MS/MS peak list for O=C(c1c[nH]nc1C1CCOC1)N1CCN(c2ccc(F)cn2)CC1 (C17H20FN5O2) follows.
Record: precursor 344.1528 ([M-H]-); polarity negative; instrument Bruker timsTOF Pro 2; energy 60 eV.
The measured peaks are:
- over 30%: 107.062 / 111.037 / 121.040 / 133.041
- 5 to 30%: 93.046 / 108.032 / 119.025 / 121.044 / 123.036 / 125.052 / 135.057 / 137.072 / 176.085
- up to 5%: 77.040 / 108.034 / 137.052 / 148.052 / 162.065 / 180.094 / 314.143
